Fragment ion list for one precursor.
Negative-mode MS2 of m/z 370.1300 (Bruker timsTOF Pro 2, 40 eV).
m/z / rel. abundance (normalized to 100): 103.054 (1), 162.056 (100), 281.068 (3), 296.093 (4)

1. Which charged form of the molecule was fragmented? [M-H]-
2. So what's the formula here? C20H21NO6
3. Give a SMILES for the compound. COc1ccc(C(CC(=O)O)NC(=O)c2ccc3c(c2)CCO3)cc1OC
4. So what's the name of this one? 3-[(2,3-dihydro-1-benzofuran-5-yl)formamido]-3-(3,4-dimethoxyphenyl)propanoic acid
